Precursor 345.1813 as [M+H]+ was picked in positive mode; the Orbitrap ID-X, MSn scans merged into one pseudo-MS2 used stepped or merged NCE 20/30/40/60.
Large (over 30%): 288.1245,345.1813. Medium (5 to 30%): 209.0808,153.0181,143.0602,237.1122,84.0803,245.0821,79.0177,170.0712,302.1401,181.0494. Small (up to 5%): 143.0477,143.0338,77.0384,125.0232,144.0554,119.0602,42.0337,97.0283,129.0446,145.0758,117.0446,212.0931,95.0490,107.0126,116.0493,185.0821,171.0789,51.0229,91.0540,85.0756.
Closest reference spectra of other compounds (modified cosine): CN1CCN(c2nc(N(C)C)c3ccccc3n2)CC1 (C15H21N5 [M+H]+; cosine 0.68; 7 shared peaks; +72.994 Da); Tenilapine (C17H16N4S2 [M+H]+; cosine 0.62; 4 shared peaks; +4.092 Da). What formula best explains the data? C20H20N6. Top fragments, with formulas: 302.1401 C18H16N5+, 288.1245 C17H14N5+, 245.0821 C15H9N4+, 84.0803 C5H10N+, 77.0384 C6H5+. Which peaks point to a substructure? 77.0384 = phenyl. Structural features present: tertiary amine, benzene ring, piperazine, pyrimidine. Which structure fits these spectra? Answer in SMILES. CN1CCN(c2nc3ccccc3c3nc(-c4ccccc4)nn23)CC1.
